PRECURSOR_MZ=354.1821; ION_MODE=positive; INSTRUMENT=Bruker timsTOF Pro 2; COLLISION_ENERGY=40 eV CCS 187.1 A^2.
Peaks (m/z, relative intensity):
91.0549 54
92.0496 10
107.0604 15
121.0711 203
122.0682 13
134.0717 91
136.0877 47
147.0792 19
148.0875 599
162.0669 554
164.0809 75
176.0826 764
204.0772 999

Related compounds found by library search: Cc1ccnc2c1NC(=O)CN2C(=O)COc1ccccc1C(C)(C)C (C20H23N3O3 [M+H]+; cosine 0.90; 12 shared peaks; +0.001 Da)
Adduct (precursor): [M+H]+
Give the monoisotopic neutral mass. 353.1739
Formulas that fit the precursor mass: C13H29ClN5O2P (+0.2 ppm), C14H29Cl2N5O (-0.3 ppm), C20H23N3O3 (+2.5 ppm); 45 CHNOPSFCl formulas within 10 ppm
Chemical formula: C20H23N3O3
Which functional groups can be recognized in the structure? amide, lactam, benzene ring, pyridine
Annotation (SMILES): CCC(C)c1ccccc1OCC(=O)N1CC(=O)Nc2c(C)ccnc21
Library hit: 4-{2-[2-(butan-2-yl)phenoxy]acetyl}-8-methyl-1H,2H,3H,4H-pyrido[2,3-b]pyrazin-2-one
